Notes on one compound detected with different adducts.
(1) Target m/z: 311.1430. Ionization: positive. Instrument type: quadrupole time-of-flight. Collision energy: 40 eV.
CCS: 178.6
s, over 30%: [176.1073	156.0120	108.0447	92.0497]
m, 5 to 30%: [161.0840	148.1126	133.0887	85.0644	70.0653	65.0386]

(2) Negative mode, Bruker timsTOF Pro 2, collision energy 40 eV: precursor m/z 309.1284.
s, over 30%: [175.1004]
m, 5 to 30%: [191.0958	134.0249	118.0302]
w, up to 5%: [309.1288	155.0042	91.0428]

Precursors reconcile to 310.1357 from 311.1430 as [M+H]+, 310.1357 from 309.1284 as [M-H]-.
{"formula": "C15H22N2O3S", "fragments": "from the [M-H]- precursor, 175.1004 C11H13NO-, 118.0302 C7H4NO-, 91.0428 C6H5N-", "smiles": "CC(C)CC(=O)Nc1ccc(S(=O)(=O)N2CCCC2)cc1", "name": "3-methyl-N-[4-(pyrrolidine-1-sulfonyl)phenyl]butanamide"}
